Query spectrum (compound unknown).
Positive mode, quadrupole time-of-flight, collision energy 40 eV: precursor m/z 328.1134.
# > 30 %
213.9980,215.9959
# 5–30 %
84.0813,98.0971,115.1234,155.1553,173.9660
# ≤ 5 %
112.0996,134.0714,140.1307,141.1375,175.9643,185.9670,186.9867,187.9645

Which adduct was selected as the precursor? [M+H]+
So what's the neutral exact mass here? 327.1059
PRECURSOR_FORMULA: C13H23BrN5+
Determine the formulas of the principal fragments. 213.9980 C7H9BrN3+; 155.1553 C9H19N2+; 115.1234 C6H15N2+; 98.0971 C6H12N+; 84.0813 C5H10N+
Fragment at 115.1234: C6H15N2+
Neutral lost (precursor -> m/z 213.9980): C6H14N2
What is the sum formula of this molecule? C13H22BrN5
Count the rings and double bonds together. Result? 5
Moieties: tertiary amine, aniline nitrogen, piperazine, pyrimidine, aryl bromide
Predicted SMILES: CCN1CCN(C(C)CNc2ncncc2Br)CC1
